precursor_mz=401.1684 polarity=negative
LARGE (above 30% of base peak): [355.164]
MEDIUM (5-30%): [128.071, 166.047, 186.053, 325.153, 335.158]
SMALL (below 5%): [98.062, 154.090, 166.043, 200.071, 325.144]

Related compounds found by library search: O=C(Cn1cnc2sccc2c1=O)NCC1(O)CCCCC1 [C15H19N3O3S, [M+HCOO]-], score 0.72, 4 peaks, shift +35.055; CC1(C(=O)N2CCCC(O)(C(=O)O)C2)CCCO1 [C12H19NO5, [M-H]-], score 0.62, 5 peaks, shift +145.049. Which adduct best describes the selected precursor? [M+HCOO]-. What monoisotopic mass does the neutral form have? 356.1712. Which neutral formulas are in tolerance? C18H23F3N2O2 (-2.7 ppm), C10H26Cl2N10 (-4.8 ppm), C13H21FN8O3 (-5.2 ppm), C19H24N4OS (+8.7 ppm), C11H20N10O4 (+9.3 ppm); 59 CHNOPSFCl formulas within 10 ppm. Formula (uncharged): C18H23F3N2O2. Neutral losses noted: CH2O2 (formic acid from the adduct) to 355.164. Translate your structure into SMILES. O=C(NC1CCN(Cc2ccc(C(F)(F)F)cc2)C1)C1CCOCC1. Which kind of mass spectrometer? Bruker timsTOF Pro 2. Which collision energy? 40 eV. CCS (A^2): 208.8.
